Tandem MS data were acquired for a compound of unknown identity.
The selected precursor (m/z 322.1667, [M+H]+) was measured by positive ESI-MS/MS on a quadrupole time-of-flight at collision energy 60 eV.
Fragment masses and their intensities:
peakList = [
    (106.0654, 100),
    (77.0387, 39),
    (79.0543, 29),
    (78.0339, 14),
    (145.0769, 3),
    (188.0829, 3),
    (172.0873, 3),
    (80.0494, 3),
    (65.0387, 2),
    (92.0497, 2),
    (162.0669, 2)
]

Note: [M+H]+ assumed; M = 322.1667 - 1.0073 = 321.1594 Da.
With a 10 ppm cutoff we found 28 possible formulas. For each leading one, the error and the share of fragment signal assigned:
C18H19N5O +1.4 ppm, 100%
C15H20FN5O2 -2.1 ppm, 100%
C16H24N3O2P -3.7 ppm, 100%
C17H24ClN3O -4.3 ppm, 100%
C15H23N5OS -9.1 ppm, 100%
Result: C18H19N5O (+1.4 ppm, RDBE 12). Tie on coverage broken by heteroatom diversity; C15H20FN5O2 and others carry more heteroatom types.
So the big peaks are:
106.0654 C7H8N+, loss of C11H12N4O
78.0339 C5H4N+, loss of C13H16N4O
77.0387 C6H5+, loss of C12H15N5O; phenyl
These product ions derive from Cc1cnn(-c2ccc(C(N)=O)cc2NCc2cccnc2C)c1, molecular formula C18H19N5O.
